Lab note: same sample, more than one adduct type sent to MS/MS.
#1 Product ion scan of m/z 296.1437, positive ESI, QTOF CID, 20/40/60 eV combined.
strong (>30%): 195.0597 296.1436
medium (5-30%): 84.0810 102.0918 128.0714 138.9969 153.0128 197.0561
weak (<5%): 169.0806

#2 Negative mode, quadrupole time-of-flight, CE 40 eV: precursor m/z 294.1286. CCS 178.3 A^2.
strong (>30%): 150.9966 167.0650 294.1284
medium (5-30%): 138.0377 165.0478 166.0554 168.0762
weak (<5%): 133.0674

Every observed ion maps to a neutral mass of 295.1364 from 296.1437 as [M+H]+; 295.1359 from 294.1286 as [M-H]-.
{"formula": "C14H21N3O2S", "fragments": "from the [M+H]+ precursor, 195.0597 C9H11N2OS+, 153.0128 C6H5N2OS+, 128.0714 C6H10NO2+, 102.0918 C5H12NO+, 84.0810 C5H10N+", "smiles": "CC1CCc2nc(NC(=O)N3CCC(O)CC3)sc2C1"}
